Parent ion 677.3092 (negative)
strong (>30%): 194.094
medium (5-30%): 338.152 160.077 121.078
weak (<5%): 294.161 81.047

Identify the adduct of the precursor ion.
[2M-H]-
Identify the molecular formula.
C19H21N3O3
Product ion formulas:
338.152 C19H20N3O3-; 294.161 C18H20N3O-; 194.094 C9H12N3O2-; 160.077 C10H10NO-; 121.078 C7H9N2-
Structure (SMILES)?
OC(=O)C1CN(C(=O)C2CCc3ccccc32)CC1c1cncn1C
Structure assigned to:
(3RS,4RS)-1-[(1R)-2,3-dihydro-1H-indene-1-carbonyl]-4-(1-methyl-1H-imidazol-5-yl)pyrrolidine-3-carboxylic acid
Instrument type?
Bruker timsTOF Pro 2
Which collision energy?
60 eV
Collision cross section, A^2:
257.8
